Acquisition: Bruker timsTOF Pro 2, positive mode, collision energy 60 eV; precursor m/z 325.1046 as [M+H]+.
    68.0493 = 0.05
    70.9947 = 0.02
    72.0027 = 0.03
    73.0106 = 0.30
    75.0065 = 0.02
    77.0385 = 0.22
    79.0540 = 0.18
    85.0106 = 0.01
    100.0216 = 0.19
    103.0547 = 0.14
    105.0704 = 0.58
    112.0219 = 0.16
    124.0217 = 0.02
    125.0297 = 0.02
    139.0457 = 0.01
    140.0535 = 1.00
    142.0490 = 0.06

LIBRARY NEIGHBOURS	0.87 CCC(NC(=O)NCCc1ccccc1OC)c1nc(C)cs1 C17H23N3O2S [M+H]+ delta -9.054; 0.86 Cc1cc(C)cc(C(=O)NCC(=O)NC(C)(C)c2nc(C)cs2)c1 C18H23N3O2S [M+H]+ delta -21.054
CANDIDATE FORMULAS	C9H17ClF4N4O2 (-0.9 ppm), C15H20N2O2S2 (+2.2 ppm), C20H14F2O2 (+3.5 ppm); 71 CHNOPSFCl formulas within 10 ppm
FORMULA	C15H20N2O2S2
FRAGMENTS	140.0535 C7H10NS+, 105.0704 C8H9+, 77.0385 C6H5+
SMILES	O=S(=O)(Cc1cccc(C)c1)NC(C)(C)c1nc(C)cs1
